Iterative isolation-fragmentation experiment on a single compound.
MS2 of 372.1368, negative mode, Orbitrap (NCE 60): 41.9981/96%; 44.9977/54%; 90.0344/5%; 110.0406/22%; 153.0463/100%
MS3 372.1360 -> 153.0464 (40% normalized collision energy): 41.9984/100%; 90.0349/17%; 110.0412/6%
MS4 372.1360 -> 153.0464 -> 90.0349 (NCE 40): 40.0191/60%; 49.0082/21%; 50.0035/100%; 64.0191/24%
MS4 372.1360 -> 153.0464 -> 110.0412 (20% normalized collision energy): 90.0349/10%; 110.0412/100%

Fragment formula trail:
C19H19FN3O4- -(C12H13NO3)-> C7H6FN2O- -(CH2FNO)-> C6H4N-
C19H19FN3O4- -(C12H13NO3)-> C7H6FN2O- -(CHNO)-> C6H5FN-
ADDUCT	[M+HCOO]-
FORMULA	C18H18FN3O2
SMILES	c1(NC(=O)NC2(Cc3ccccc3)CC2)ccc(F)c(C(N)=O)c1
